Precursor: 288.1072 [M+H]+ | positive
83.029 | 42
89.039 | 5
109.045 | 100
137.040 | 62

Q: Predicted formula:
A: C13H18FNO3S
Q: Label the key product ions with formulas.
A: 137.040 C8H6FO+, 109.045 C7H6F+, 89.039 C7H5+
Q: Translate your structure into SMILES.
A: Cc1ccc(C(=O)NCC(C)(C)S(C)(=O)=O)c(F)c1
Q: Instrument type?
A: Bruker timsTOF Pro 2
Q: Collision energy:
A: 60 eV
Q: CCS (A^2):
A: 159.3
